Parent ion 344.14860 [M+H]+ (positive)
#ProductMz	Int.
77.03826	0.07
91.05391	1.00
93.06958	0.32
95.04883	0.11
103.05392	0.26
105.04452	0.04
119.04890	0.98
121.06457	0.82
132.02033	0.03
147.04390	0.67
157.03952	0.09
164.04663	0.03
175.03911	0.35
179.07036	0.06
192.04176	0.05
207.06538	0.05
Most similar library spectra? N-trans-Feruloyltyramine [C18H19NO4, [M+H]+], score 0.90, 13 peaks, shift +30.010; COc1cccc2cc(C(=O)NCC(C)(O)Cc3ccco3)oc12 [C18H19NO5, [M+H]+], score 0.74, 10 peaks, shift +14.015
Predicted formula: C19H21NO5
Formula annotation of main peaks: 175.03911 C10H7O3+; 147.04390 C9H7O2+; 121.06457 C8H9O+; 119.04890 C8H7O+; 91.05391 C7H7+
Key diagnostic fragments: 147.04390 = coumaroyl acylium; 91.05391 = benzyl/tropylium; 77.03826 = phenyl
What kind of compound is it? Cinnamic acids and derivatives
Which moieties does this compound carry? amide, phenol, methoxy, benzene ring
Please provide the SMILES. c1cc(O)ccc1CCNC(=O)C=Cc1cc(OC)c(O)c(OC)c1
Name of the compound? N-Trans-Sinapoyltyramine
Which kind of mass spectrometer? Orbitrap ID-X
Which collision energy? 60% (normalized)
